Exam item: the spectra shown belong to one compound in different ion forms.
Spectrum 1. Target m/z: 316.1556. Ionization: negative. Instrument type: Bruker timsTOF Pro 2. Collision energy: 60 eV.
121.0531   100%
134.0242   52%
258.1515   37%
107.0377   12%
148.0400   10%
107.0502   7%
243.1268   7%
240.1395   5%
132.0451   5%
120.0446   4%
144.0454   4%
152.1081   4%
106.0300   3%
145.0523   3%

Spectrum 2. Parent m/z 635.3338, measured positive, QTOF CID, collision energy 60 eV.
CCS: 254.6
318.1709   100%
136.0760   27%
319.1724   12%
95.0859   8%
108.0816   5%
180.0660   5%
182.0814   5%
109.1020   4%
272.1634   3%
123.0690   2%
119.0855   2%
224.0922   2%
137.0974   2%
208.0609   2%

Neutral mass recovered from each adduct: 317.1629 from 316.1556 as [M-H]-; 317.1633 from 635.3338 as [2M+H]+.
Formula	C18H23NO4
Fragments	from the [M-H]- precursor, 258.1515 C16H20NO2-; 148.0400 C8H6NO2-; 134.0242 C7H4NO2-; 121.0531 C7H7NO-; 107.0502 C7H7O-
Smiles	Cc1cc(OCC(=O)O)ccc1NC(=O)CC1CC2CCC1C2
